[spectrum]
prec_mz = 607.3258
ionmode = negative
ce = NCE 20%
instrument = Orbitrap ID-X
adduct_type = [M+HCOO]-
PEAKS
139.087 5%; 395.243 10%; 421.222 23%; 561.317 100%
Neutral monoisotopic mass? 562.3268. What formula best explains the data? C31H42N6O4. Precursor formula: C32H43N6O6-. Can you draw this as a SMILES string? CCN1C(C)(C)CC(Oc2ccc(C(=O)Nc3ccc(NC(=O)Nc4cc(C(C)(C)C)on4)cc3)nc2)CC1(C)C.
